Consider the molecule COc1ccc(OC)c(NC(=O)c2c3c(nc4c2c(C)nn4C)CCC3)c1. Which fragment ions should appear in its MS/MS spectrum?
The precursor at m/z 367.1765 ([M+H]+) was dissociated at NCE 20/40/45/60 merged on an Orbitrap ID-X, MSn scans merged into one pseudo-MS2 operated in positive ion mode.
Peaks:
367.1764  100 [C20H23N4O3+]
204.1130  44
187.1102  43 [C11H13N3+]
186.1025  30 [C11H12N3+]
214.0975  28 [C12H12N3O+]
307.1551  25 [C18H19N4O+]
144.0806  24
172.0869  19 [C10H10N3+]
